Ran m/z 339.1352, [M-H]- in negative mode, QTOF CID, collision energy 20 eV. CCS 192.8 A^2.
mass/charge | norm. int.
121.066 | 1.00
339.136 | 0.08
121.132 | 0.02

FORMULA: C19H20N2O4
FRAGMENTS: 121.066 C8H9O-
SMILES: Cc1ccc(OCCC(=O)Nc2ccc3c(c2)oc(=O)n3C)cc1C
